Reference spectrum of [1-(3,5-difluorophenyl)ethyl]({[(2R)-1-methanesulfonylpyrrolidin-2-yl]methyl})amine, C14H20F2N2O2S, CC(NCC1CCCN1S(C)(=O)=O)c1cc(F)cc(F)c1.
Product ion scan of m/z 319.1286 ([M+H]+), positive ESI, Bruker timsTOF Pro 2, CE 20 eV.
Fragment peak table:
179.086 100
319.129 82 = C14H21F2N2O2S+
162.059 68 = C6H12NO2S+
141.052 29 = C8H7F2+
181.081 6
164.056 4
84.081 3 = C5H10N+
108.012 2 = C2H6NO2S+
CCS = 168.7
